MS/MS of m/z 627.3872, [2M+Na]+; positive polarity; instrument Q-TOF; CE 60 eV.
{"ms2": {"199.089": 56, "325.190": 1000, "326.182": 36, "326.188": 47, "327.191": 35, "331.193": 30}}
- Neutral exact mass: 302.1994
- From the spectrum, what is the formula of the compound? C18H26N2O2
- Structure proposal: O=C(NC1CCC(O)CC1)N1CCC(Cc2ccccc2)C1
- Name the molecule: 3-benzyl-N-[(1r,4r)-4-hydroxycyclohexyl]pyrrolidine-1-carboxamide
